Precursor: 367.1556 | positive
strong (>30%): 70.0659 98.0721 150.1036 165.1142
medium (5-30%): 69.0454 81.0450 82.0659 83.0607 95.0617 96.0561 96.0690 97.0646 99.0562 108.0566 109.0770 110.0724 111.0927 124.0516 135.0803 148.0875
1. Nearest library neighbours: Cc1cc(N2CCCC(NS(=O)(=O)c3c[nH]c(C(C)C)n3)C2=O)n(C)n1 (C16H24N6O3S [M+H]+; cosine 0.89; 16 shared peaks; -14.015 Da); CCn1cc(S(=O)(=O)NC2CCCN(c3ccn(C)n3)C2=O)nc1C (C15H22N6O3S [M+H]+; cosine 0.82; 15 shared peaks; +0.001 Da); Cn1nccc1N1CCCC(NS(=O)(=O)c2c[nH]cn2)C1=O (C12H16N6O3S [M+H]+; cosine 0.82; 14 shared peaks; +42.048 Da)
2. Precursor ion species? [M+H]+
3. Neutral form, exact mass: 366.1474
4. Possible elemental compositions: C15H20ClFN8 (-0.1 ppm), C20H19FN4O2 (-2.4 ppm), C15H22N6O3S (+2.5 ppm), C14H25Cl2FN6 (-5.1 ppm); 88 CHNOPSFCl formulas within 10 ppm
5. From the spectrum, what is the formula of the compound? C15H22N6O3S
6. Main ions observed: 165.1142 C8H13N4+, 150.1036 C8H12N3+, 108.0566 C5H6N3+, 98.0721 C4H8N3+, 70.0659 C4H8N+
7. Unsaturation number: 8
8. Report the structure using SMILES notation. n1ccc(N2CCCC(NS(=O)(=O)c3c[nH]c(C(C)C)n3)C2=O)n1C
9. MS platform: Bruker timsTOF Pro 2
10. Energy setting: 60 eV
11. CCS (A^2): 184.2
